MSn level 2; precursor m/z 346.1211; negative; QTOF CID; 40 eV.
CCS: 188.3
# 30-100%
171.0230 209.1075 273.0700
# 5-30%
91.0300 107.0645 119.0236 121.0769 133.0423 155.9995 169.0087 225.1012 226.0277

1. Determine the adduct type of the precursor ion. [M-H]-
2. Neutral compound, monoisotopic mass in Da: 347.1304
3. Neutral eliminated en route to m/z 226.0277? C9H12
4. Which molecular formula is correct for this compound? C17H21N3O3S
5. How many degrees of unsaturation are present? 9
6. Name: 3-[(2,6-dimethylphenyl)methyl]-1-(4-methanesulfonylpyridin-2-yl)-3-methylurea
7. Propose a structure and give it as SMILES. c1(CN(C)C(=O)Nc2cc(S(C)(=O)=O)ccn2)c(C)cccc1C
